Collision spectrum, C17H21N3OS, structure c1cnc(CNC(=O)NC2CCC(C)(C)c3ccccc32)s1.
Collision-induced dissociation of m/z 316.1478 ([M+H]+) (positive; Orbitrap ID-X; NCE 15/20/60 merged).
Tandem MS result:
316.1490 <2>
159.1168 <73>
158.0383 <65>
131.0854 <4>
117.0697 <72>
116.0163 <17>
115.0322 <100>
98.0057 <67>
91.0540 <4>
86.0056 <5>
